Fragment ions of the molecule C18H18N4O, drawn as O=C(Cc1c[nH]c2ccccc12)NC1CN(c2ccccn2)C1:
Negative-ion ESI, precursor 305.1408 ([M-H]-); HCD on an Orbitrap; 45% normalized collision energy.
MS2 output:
130.0655 999 C9H8N-
41.9980 846 CNO-
93.0452 517 C5H5N2-
142.0655 292 C10H8N-
199.0868 225 C12H11N2O-
128.0500 176 C9H6N-
133.0765 143 C8H9N2-
305.1400 86 C18H17N4O-
146.0604 78
157.0533 54 C10H7NO-
